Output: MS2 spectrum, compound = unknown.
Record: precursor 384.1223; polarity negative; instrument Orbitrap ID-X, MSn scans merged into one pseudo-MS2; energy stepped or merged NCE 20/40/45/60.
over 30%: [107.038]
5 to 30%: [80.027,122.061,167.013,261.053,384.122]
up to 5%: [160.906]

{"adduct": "[M-H]-", "formula": "C19H20ClN5O2", "smiles": "COc1cccc(NC(=O)C2CCN(c3nnc4c(Cl)cccn34)CC2)c1", "name": "1-{8-CHLORO-[1,2,4]TRIAZOLO[4,3-A]PYRIDIN-3-YL}-N-(3-METHOXYPHENYL)PIPERIDINE-4-CARBOXAMIDE"}
